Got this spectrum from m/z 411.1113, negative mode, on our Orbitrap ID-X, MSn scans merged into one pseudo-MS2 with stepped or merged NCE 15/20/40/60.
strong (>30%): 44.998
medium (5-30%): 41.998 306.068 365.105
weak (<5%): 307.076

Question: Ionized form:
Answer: [M+HCOO]-
Question: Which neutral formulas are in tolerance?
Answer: C21H19ClN2O2 (-1.1 ppm), C10H21ClF2N4O6 (+3.6 ppm), C13H25F3O4S2 (-4.2 ppm), C11H14N10O5 (-4.8 ppm); 59 CHNOPSFCl formulas within 5 ppm
Question: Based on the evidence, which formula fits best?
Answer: C21H19ClN2O2
Question: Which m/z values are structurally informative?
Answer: 41.998 = cyanate
Question: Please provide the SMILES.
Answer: COc1ccc(Cc2ccc(NC(N)=O)cc2)cc1-c1cccc(Cl)c1
